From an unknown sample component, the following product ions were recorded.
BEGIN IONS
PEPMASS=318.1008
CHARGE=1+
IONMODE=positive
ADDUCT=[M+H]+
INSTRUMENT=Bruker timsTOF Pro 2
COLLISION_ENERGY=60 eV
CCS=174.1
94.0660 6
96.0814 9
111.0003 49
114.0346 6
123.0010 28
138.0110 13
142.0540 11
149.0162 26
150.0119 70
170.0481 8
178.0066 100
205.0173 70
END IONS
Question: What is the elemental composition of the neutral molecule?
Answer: C16H16ClN3O2
Question: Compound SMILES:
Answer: O=C(c1c[nH]nc1-c1cccc(Cl)c1)N1CC(O)C2(CC2)C1
